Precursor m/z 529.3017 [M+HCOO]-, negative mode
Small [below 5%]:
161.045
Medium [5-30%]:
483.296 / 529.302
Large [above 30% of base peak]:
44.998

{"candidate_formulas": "C26H44O8 (-0.3 ppm), C22H41ClN8O2 (-1.2 ppm), C24H43F3O6 (+4.8 ppm); 49 CHNOPSFCl formulas within 5 ppm", "formula": "C26H44O8", "precursor_ion": "C27H45O10-", "class": "Lipids and lipid-like molecules / Prenol lipids", "groups": "alcohol; glycoside", "name": "Darutoside", "smiles": "CC1(C(O)CO)C=C2CCC3C(C)(C)C(OC4OC(CO)C(O)C(O)C4O)CCC3(C)C2CC1", "main_genus": "Sigesbeckia", "instrument": "Orbitrap ID-X", "collision_energy": "NCE 20%"}
